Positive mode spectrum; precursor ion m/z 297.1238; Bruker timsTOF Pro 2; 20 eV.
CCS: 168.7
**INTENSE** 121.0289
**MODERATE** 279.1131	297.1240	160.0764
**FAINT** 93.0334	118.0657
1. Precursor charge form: [M+H]+
2. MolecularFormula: C17H16N2O3
3. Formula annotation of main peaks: 279.1131 C17H15N2O2+; 160.0764 C10H10NO+; 121.0289 C7H5O2+
4. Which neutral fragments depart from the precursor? H2O (water) to 279.1131
5. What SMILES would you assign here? O=C1CC(CNC(=O)c2cccc(O)c2)c2ccccc2N1
